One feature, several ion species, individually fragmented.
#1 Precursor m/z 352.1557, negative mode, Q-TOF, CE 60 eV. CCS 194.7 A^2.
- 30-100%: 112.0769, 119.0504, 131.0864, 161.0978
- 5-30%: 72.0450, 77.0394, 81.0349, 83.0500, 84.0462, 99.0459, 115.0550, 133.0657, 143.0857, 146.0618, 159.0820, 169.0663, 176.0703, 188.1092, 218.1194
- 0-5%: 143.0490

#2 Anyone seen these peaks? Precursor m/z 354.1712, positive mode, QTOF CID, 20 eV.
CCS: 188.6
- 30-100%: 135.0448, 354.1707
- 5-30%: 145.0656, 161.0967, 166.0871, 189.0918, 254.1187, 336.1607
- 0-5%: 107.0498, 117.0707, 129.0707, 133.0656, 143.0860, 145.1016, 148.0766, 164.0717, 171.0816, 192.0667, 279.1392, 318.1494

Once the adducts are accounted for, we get 353.1630 from 352.1557 as [M-H]-, 353.1639 from 354.1712 as [M+H]+.
What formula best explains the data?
C21H23NO4
Major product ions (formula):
from the [M-H]- precursor, 161.0978 C11H13O-, 143.0857 C11H11-, 131.0864 C10H11-, 119.0504 C8H7O-, 112.0769 C6H10NO-
Structure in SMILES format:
CN(Cc1ccc(C(=O)O)cc1)C(=O)C1CCCOC1c1ccccc1
